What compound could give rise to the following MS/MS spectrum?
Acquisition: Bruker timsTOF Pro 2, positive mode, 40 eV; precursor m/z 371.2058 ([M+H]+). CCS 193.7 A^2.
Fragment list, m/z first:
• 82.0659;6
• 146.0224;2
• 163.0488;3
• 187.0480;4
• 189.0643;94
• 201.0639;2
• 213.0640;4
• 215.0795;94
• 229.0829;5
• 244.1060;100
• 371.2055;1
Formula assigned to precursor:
C18H26F3N4O+
What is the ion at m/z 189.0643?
C8H8F3N2+
Formula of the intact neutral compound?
C18H25F3N4O
IHD?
7
SMILES:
O=C(CN1CCN(c2cc(C(F)(F)F)ccn2)CC1)N1CCCCCC1
